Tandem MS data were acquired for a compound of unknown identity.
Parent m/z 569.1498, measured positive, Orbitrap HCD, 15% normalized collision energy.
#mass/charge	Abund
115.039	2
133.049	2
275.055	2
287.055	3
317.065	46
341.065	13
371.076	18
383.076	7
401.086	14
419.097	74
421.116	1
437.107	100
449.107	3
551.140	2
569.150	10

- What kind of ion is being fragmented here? [M+H]+
- What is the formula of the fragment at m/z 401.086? C20H17O9+
- Empirical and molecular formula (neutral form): C25H28O15
- Class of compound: Organoheterocyclic compounds > Benzopyrans
- Substance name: Polygalaxanthone XI
- Canonical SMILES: COc1cc2c(=O)c3c(O)c(C4OC(CO)C(O)C(O)C4OC4OCC(O)(CO)C4O)c(O)cc3oc2cc1O
- Where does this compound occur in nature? Polygala tenuifolia
